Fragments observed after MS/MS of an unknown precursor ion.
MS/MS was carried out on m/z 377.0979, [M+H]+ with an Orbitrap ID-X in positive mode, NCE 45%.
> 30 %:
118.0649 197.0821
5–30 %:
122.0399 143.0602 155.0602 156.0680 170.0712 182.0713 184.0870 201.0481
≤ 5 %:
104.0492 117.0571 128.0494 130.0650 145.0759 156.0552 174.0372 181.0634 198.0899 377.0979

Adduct [M+H]+ -> M = 377.0979 - 1.0073 = 376.0906 Da
79 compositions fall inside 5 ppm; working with C19H13FN6S (-0.1 ppm; RDBE 16).
Going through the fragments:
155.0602 C10H7N2+, loss of C9H7FN4S
143.0602 C9H7N2+, loss of C10H7FN4S
Give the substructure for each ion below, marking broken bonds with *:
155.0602 *c1cnn(-c2ccccc2)c1C
143.0602 *c1cnn(-c2ccccc2)c1*
Result: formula C19H13FN6S, SMILES Cc1c(-c2nn3c(-c4cccc(F)c4)nnc3s2)cnn1-c1ccccc1
